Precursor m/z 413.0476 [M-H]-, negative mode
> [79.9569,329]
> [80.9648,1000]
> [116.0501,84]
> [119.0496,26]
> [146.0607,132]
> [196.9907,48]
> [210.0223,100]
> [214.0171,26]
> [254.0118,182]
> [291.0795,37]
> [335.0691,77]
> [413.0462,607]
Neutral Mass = 414.0555
Candidate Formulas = C16H18N2O7S2 (-1.6 ppm), C14H21Cl2F4O3P (+1.8 ppm), C11H13ClF6N4O4 (+4.6 ppm); 140 CHNOPSFCl formulas within 5 ppm
Formula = C16H18N2O7S2
Fragments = 254.0118 C10H8NO5S-; 210.0223 C9H8NO3S-; 146.0607 C9H8NO-; 80.9648 HO3S-; 79.9569 O3S-
Class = Amino acids, peptides, and analogues
Name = Sulbenicillin
Smiles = O=S(=O)(O)C(C(=O)NC1C(=O)N2C1SC(C)(C)C2C(=O)O)c1ccccc1
Instrument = Orbitrap ID-X
Collision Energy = stepped or merged NCE 20/30/60
